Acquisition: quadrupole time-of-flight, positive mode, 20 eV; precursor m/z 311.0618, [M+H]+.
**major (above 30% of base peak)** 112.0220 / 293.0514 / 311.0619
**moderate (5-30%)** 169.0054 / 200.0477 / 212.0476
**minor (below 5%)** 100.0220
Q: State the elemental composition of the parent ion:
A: C14H16ClN2O2S+
Q: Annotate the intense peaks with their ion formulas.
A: 293.0514 C14H14ClN2OS+, 212.0476 C10H11ClNO2+, 200.0477 C9H11ClNO2+, 169.0054 C8H6ClO2+, 112.0220 C5H6NS+, 100.0220 C4H6NS+
Q: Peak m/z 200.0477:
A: C9H11ClNO2+
Q: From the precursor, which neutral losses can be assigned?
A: H2O (water) to 293.0514
Q: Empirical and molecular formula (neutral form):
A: C14H15ClN2O2S
Q: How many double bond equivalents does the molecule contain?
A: 8
Q: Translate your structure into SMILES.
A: Cc1ncc(CN(C)Cc2ccc(C(=O)O)c(Cl)c2)s1
